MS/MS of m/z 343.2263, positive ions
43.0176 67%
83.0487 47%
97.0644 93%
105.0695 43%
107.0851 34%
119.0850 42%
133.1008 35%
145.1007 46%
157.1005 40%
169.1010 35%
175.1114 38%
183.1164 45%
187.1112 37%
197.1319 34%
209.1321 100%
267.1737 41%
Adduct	[M+H]+
Formula	C22H30O3
Fragments	209.1321 C16H17+; 97.0644 C6H9O+; 43.0176 C2H3O+
Smiles	CC(=O)C1(O)CCC2C3C=C(C)C4=CC(=O)CCC4(C)C3CCC21C
Name	megestrol
Instrument	Orbitrap ID-X
Collision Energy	60% (normalized)
